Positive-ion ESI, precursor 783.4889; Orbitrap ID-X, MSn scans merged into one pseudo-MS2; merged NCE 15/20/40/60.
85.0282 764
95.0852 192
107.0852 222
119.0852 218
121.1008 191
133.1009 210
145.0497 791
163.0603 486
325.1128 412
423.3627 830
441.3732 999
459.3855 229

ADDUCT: [M+H-H2O]+
FORMULA: C42H72O14
FRAGMENTS: 441.3732 C30H49O2+, 423.3627 C30H47O+, 163.0603 C6H11O5+, 145.0497 C6H9O4+, 85.0282 C4H5O2+
RDBE: 7
SMILES: CC(CCC(OC1OC(CO)C(O)C(O)C1OC1OC(CO)C(O)C(O)C1O)C(C)(C)O)C1CCC2(C)C3CC=C4C(CCC(O)C4(C)C)C3(C)C(O)CC12C
NAME: Mogroside II-A
